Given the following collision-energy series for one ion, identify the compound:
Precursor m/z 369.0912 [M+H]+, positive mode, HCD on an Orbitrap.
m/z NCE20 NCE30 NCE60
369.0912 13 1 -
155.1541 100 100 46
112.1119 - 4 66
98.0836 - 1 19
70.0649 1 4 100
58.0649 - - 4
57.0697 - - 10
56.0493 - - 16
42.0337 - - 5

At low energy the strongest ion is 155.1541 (C9H19N2+), but at high energy 70.0649 (C4H8N+) outgrows it.
{"formula": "C15H21BrN4O2", "smiles": "CC(C)CN1CCN(Cc2nnc(-c3ccc(Br)o3)o2)CC1"}
